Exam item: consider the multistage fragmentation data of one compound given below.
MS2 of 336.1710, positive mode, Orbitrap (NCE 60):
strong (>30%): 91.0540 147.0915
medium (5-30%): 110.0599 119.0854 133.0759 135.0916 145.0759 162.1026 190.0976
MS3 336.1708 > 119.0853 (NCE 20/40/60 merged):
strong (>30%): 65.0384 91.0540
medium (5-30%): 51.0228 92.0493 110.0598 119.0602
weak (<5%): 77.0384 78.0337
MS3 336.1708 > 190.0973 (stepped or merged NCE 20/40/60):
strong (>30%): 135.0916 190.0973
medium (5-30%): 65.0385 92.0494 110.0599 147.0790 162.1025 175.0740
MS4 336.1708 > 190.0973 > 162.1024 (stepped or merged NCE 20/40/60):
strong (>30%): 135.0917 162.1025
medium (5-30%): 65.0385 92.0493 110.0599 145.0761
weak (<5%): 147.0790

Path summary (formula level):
C20H22N3O2+ -(C11H11N3O2)-> C9H11+
C20H22N3O2+ -(C10H10O)-> C10H12N3O+ -(CO)-> C9H12N3+
What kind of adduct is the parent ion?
[M+H]+
What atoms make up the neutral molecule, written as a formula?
C20H21N3O2
Structure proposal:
CCC(C(=O)Nc1c(C)nc2ccc(C)cn2c1=O)c1ccccc1
